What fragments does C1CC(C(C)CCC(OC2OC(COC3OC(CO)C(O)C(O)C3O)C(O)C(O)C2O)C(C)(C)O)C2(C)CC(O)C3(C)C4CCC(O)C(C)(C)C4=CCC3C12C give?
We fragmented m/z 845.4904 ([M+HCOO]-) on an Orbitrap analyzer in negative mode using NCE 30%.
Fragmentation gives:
#ProductMz,RelativeIntensity,annotation
285.0758,100,
161.0446,50,C6H9O5-
179.0551,43,C6H11O6-
101.0237,39,C4H5O3-
89.0238,30,C3H5O3-
71.0132,26,C3H3O2-
119.0342,19,C4H7O4-
113.0237,18,C5H5O3-
323.0973,14,C12H19O10-
263.0759,14,C10H15O8-
59.0132,13,C2H3O2-
221.0655,13,C8H13O7-
